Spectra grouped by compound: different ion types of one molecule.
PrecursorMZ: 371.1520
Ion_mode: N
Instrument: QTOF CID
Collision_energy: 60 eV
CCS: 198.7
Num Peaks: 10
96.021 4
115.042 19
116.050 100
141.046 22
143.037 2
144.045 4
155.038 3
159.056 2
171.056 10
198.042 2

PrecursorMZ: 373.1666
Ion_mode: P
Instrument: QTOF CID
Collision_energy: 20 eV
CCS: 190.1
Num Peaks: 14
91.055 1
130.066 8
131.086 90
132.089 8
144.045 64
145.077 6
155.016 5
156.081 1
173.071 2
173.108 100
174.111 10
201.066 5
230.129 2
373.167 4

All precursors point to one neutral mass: 372.1593 from 371.1520 as [M-H]-, 372.1593 from 373.1666 as [M+H]+.
1. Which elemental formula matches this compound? C22H20N4O2
2. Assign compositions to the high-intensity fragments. from the [M+H]+ precursor, 173.108 C11H13N2+; 145.077 C9H9N2+; 144.045 C9H6NO+; 131.086 C10H11+
3. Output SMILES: O=C(NCc1nc(C2CCCc3ccccc32)no1)c1cc2ccccc2[nH]1
